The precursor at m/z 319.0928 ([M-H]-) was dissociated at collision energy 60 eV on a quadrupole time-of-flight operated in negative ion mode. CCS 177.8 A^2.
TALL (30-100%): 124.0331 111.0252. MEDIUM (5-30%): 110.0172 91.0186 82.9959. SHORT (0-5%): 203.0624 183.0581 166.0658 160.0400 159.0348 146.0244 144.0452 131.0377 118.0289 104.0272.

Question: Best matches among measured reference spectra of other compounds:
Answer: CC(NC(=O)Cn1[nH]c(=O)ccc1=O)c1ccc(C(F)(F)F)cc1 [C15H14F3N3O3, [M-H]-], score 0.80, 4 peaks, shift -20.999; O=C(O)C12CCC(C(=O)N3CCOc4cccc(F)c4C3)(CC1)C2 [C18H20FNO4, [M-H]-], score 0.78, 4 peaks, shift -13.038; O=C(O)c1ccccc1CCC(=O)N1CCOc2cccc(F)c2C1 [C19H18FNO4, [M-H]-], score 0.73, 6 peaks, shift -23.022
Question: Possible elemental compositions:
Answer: C16H17FN2O2S (+1.9 ppm), C14H22FO3PS (-3.3 ppm), C13H21ClF4S (+3.8 ppm), C8H22ClN4O5P (-4.9 ppm); 67 CHNOPSFCl formulas within 10 ppm
Question: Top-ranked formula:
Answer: C16H17FN2O2S
Question: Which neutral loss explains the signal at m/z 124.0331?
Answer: C9H11N2OS
Question: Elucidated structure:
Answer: O=C(c1c(O)cccc1F)N1CCN(Cc2cccs2)CC1
